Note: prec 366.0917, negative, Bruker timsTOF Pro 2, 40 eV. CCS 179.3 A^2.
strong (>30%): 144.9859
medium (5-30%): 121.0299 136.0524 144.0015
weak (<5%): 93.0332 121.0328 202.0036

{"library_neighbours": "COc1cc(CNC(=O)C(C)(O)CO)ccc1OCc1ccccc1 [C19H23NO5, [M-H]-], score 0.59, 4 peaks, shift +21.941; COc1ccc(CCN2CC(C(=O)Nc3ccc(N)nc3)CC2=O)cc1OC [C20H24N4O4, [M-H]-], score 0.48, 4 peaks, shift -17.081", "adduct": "[M-H]-", "neutral_mass": "367.0987", "candidate_formulas": "C18H19ClFNO4 (+0.9 ppm), C22H13F4N (+1.5 ppm), C15H16F2N5O2P (-5.4 ppm), C10H22N7O2PS2 (-6.6 ppm), C11H19Cl2F4N5 (+9.8 ppm); 116 CHNOPSFCl formulas within 10 ppm", "formula": "C18H19ClFNO4", "precursor_ion": "C18H18ClFNO4-", "groups": "amide, methoxy, benzene ring, aryl fluoride, aryl chloride", "smiles": "COc1ccc(CCNC(=O)COc2ccc(F)c(Cl)c2)cc1OC"}
